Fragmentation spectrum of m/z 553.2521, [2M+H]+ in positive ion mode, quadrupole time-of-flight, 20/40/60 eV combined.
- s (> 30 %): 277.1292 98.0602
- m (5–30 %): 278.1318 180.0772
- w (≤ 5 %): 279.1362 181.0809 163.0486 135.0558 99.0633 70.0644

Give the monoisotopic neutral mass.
276.1222
What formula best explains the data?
C13H16N4O3
Major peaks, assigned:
277.1292 C13H17N4O3+; 180.0772 C8H10N3O2+; 98.0602 C5H8NO+
Substructures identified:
amide, lactam, pyrimidine
What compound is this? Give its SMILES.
CN1CC(NC(=O)c2cc(=O)[nH]c(C3CC3)n2)CC1=O
